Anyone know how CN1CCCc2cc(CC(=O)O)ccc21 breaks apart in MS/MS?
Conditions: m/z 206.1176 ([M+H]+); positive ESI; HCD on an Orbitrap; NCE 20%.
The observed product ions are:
<mz_values>178.086 188.107 191.094 206.117</mz_values>
<intensity_values>7 4 15 100</intensity_values>
<ion>"C10H12NO2+" "C12H14NO+" "C11H13NO2+" "C12H16NO2+"</ion>
